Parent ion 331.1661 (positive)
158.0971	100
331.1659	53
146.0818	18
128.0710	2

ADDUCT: [M+H]+
FORMULA: C18H22N2O4
GROUPS: carboxylic acid, amide, benzene ring, indole, morpholine
SMILES: O=C(O)CC1CN(C(=O)Cc2cn(CC)c3ccccc23)CCO1
INSTRUMENT: Bruker timsTOF Pro 2
COLLISION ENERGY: 20 eV
CCS: 178.6
